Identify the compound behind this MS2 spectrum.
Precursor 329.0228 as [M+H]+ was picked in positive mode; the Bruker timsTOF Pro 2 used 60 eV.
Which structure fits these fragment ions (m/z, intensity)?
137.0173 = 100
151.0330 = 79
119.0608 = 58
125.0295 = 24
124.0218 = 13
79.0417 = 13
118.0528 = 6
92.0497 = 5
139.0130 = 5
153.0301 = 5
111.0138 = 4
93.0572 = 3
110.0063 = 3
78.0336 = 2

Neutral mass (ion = [M+H]+): 329.0228 - 1.0073 = 328.0155 Da.
Of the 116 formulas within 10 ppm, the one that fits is C13H10F2N2O2S2 (+1.1 ppm, RDBE 9).
Annotated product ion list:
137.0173 C6H5N2S+, loss of C7H6F2O2S
125.0295 C6H7NS+, loss of C7H4F2NO2S
124.0218 C6H6NS+, loss of C7H5F2NO2S
119.0608 C7H7N2+, loss of C6H4F2O2S2
118.0528 C7H6N2+, loss of C6H5F2O2S2
111.0138 C5H5NS+, loss of C8H6F2NO2S
79.0417 C5H5N+, loss of C8H6F2NO2S2
These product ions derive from O=S(=O)(c1ccc(F)cc1F)N1CCSc2ccncc21, molecular formula C13H10F2N2O2S2.
